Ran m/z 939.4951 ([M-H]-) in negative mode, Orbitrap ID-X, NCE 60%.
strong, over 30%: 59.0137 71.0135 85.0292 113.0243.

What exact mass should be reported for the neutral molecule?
940.5032
What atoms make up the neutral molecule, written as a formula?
C48H76O18
Assign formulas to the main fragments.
113.0243 C5H5O3-; 85.0292 C4H5O2-; 71.0135 C3H3O2-
Key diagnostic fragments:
113.0243 = hexuronic-acid or hexose ring fragment, 59.0137 = acetate or sugar cross-ring ion
Functional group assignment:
carboxylic acid; alcohol; glycoside
Please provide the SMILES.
C1(C)(C)C(OC2OC(CO)C(O)C(OC3OC(C)C(OC4OC(C)C(O)C(O)C4O)C(O)C3O)C2O)CCC2(C)C1CCC1(C)C2CC=C2C3C(C)C(C)CCC3(C(=O)O)CCC21C(=O)O
